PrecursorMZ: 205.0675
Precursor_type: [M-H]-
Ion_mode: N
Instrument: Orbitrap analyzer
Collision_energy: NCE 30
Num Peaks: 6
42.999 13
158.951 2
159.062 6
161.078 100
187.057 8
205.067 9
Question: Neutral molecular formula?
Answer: C10H11BO4
Question: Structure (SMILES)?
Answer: O=C(O)CCc1cccc2c1B(O)OC2
